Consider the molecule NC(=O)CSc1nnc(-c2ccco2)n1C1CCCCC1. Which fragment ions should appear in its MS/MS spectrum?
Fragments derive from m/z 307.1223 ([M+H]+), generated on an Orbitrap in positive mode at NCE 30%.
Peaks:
over 30%	208.018 [C8H6N3O2S+]	225.044 [C8H9N4O2S+]
5 to 30%	180.023 [C7H6N3OS+]	198.033
up to 5%	83.085 [C6H11+]	168.023 [C6H6N3OS+]
